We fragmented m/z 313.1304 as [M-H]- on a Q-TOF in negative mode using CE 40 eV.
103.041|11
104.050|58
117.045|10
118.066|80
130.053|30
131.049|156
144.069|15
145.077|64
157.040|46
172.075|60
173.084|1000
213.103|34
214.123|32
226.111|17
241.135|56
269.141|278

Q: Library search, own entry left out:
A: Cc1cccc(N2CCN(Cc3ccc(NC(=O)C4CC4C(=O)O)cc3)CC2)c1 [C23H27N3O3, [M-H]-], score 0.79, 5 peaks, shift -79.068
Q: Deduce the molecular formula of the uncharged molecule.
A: C16H18N4O3
Q: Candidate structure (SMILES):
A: Cc1n[nH]c(-c2ccc(NC(=O)C3CCC(C(=O)O)C3)cc2)n1
Q: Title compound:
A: rac-(1R,3S)-3-{[4-(3-methyl-1H-1,2,4-triazol-5-yl)phenyl]carbamoyl}cyclopentane-1-carboxylic acid
